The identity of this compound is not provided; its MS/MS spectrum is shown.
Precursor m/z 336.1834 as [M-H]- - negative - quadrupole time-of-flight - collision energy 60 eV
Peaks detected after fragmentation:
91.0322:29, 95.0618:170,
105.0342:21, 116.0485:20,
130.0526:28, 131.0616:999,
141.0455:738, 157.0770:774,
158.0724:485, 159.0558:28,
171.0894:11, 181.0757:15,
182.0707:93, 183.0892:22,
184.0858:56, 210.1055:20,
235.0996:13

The [M-H]- assignment implies a neutral mass of 336.1834 + 1.0073 = 337.1907 Da.
Within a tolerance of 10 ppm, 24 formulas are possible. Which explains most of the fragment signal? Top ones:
C19H23N5O +1.2 ppm, 98%
C16H24FN5O2 -2.2 ppm, 96%
C17H28N3O2P -3.7 ppm, 95%
Chosen: C19H23N5O. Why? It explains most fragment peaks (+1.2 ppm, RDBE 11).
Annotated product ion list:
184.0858 C11H10N3-, loss of C8H12N2O
182.0707 C11H8N3-, loss of C8H14N2O
158.0724 C9H8N3-, loss of C10H14N2O
157.0770 C10H9N2-, loss of C9H13N3O
141.0455 C9H5N2-, loss of C10H17N3O
131.0616 C8H7N2-, loss of C11H15N3O
95.0618 C5H7N2-, loss of C14H15N3O
Product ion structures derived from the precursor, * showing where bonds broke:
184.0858 *CC(*)Nc1ncnc2c(C)cccc12
182.0707 *CC(*)Nc1ncnc2c(C)cccc12
158.0724 *Nc1ncnc2c(C)cccc12
141.0455 *c1ncnc2c(C)cccc12
Matched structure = N-[(2R,3S)-2-(1-ethyl-1H-pyrazol-4-yl)oxan-3-yl]-8-methylquinazolin-4-amine, C19H23N5O, CCn1cc(C2OCCCC2Nc2ncnc3c(C)cccc23)cn1
